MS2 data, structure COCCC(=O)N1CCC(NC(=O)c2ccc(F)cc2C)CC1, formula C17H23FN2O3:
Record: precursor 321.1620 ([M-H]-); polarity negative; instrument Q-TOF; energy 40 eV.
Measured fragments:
- 89.040 = 6 "C7H5-"
- 102.056 = 3 "C4H8NO2-"
- 109.046 = 100 "C7H6F-"
- 123.056 = 9 "C6H7N2O-"
- 151.057 = 4 "C9H8FO-"
- 152.052 = 3 "C8H7FNO-"
- 206.099 = 9 "C12H13FNO-"
- 235.125 = 7 "C13H16FN2O-"
- 289.137 = 23 "C16H18FN2O2-"
Collision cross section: 183.8
